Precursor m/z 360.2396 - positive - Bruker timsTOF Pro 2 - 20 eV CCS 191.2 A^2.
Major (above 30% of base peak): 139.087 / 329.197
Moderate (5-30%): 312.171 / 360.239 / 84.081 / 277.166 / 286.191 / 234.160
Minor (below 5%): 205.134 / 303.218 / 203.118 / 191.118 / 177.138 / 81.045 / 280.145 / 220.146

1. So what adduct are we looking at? [M+H]+
2. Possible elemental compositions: C19H29N5O2 (+0.6 ppm), C16H30FN5O3 (-2.6 ppm), C14H29F4N5O (+4.2 ppm), C17H28F3N5 (+7.4 ppm), C16H33N5O2S (-8.8 ppm); 18 CHNOPSFCl formulas within 10 ppm
3. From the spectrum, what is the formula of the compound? C19H29N5O2
4. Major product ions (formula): 329.197 C18H25N4O2+, 312.171 C18H22N3O2+, 286.191 C17H24N3O+, 139.087 C7H11N2O+, 84.081 C5H10N+
5. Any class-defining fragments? 84.081 = tetrahydropyridinium (piperidine type)
6. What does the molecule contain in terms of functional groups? amide, methoxy, tertiary amine, piperidine, pyrazole
7. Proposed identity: 5-(1-{[1-(2-methoxyethyl)-1H-pyrazol-4-yl]methyl}piperidin-2-yl)-N,1-dimethyl-1H-pyrrole-2-carboxamide
8. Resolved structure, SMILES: CNC(=O)c1ccc(C2CCCCN2Cc2cnn(CCOC)c2)n1C
